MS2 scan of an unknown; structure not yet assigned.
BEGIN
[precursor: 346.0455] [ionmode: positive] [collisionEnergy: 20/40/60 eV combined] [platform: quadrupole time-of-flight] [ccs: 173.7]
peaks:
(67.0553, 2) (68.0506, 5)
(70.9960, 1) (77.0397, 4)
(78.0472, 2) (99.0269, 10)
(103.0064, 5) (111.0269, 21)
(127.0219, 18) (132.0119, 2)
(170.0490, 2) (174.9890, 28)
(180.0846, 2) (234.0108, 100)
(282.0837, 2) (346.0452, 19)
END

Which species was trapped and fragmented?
[M+H]+
What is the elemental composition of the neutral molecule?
C13H16ClN3O2S2
What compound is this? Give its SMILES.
Cc1cc(C)c(S(=O)(=O)N2CCC(n3cc(Cl)cn3)C2)s1
